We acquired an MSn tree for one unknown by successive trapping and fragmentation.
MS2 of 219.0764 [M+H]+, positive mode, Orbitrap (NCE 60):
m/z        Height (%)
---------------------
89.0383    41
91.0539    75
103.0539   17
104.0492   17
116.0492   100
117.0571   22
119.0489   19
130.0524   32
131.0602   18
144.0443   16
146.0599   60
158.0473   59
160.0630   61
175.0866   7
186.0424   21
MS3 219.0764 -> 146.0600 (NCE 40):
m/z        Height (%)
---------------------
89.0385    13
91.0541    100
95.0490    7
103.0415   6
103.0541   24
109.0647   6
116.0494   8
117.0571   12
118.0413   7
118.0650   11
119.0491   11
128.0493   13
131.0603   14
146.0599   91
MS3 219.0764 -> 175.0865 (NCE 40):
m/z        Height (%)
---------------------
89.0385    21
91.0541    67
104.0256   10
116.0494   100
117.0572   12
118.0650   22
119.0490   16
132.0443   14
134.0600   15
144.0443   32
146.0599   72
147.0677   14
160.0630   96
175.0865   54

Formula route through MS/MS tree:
C11H11N2O3+ -(CO2)-> C10H11N2O+
FORMULA	C11H10N2O3
SMILES	OC(=O)Cc1nn(C)c(=O)c2ccccc12
